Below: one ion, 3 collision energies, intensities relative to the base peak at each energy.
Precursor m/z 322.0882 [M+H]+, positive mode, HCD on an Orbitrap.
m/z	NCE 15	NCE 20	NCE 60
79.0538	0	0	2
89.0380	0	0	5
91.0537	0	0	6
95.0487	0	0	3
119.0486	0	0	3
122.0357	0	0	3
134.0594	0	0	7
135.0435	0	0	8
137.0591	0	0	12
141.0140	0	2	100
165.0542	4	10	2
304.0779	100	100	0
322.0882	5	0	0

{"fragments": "304.0779 C16H12F2NO3+; 137.0591 C8H9O2+", "formula": "C16H13F2NO4", "smiles": "N(Cc1ccc(C(=O)O)c(OC)c1)C(=O)c1cc(F)ccc1F"}
